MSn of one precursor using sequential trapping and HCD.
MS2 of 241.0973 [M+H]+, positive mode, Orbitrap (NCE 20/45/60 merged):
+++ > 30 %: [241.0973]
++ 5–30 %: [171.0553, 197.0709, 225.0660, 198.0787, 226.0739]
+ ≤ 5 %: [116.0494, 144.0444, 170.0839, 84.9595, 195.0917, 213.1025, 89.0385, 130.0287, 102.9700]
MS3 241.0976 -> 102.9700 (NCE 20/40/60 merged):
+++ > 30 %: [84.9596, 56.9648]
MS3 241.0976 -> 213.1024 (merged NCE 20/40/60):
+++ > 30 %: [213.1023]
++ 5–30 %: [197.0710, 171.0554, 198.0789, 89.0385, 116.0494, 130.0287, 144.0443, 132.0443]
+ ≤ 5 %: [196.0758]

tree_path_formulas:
C14H13N2O2+ -(CO)-> C13H13N2O+
Suggest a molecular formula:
C14H12N2O2
What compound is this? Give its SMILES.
CC(C)c1nc2c([nH]1)C(=O)C(=O)c1ccccc1-2
